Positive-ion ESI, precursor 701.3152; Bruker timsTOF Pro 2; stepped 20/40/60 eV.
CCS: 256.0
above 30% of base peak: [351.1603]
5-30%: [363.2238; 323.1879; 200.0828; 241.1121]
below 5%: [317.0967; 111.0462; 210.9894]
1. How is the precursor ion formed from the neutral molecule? [2M+H]+
2. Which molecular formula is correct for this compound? C20H19FN4O
3. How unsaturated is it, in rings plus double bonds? 13
4. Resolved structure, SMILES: N#Cc1cc2c(nc1N1CCN(Cc3cccc(F)c3)C(=O)C1)CCC2
